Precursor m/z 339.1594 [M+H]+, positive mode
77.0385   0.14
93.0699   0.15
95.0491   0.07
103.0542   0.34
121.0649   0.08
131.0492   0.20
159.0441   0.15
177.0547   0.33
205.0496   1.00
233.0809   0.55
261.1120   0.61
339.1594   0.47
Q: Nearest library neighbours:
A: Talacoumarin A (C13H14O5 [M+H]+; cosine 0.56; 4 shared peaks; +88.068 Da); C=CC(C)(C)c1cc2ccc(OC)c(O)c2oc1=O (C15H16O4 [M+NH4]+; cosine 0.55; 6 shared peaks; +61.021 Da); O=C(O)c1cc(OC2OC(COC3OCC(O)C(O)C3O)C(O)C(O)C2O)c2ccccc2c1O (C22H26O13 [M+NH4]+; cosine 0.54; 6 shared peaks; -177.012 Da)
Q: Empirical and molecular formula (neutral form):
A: C21H22O4
Q: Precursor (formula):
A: C21H23O4+
Q: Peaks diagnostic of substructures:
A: 77.0385 = phenyl
Q: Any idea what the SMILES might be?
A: O(CC)c1c(OCC)ccc2c(C)c(Cc3ccccc3)c(=O)oc12
Q: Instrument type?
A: Orbitrap ID-X, MSn scans merged into one pseudo-MS2
Q: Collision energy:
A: stepped or merged NCE 20/30/40/60
